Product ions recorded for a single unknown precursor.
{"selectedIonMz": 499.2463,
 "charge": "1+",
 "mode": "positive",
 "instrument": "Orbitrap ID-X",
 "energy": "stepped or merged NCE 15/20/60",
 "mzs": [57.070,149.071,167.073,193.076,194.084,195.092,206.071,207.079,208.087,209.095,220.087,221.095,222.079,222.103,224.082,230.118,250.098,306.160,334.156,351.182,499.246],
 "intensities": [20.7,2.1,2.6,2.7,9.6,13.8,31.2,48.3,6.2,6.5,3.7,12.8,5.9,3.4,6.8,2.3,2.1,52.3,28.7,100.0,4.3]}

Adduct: [M+H]+
Neutral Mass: 498.2379
Precursor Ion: C28H31N6O3+
Fragments: 351.182 C20H23N4O2+; 334.156 C20H20N3O2+; 306.160 C19H20N3O+; 206.071 C13H8N3+; 57.070 C4H9+
Diagnostic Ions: 57.070 = butyl cation
Formula: C28H30N6O3
Groups: lactam; ketone; aniline nitrogen; urea; benzene ring; pyridine
Smiles: CNc1cccc(NC(=O)NC2N=C(c3ccccn3)c3ccccc3N(CC(=O)C(C)(C)C)C2=O)c1
Name: Sograzepide
